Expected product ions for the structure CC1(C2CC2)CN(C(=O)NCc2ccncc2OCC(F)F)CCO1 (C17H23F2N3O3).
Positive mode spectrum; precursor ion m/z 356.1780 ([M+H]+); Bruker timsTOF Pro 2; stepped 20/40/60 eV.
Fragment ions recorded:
strong (>30%): 215.064 356.180
medium (5-30%): 95.037 122.048 122.061 142.123
weak (<5%): 108.045 187.068
Collision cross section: 189.5
